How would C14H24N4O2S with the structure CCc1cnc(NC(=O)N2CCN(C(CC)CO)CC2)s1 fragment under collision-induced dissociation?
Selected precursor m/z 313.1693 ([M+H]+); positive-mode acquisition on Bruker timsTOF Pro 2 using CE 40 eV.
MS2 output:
TALL:
155.0280 [C6H7N2OS+]	159.1498 [C8H19N2O+]
MEDIUM:
87.0915 [C4H11N2+]
SHORT:
87.0263	126.9962 [C4H3N2OS+]	140.0045 [C5H4N2OS+]
Ion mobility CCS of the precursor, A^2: 179.7
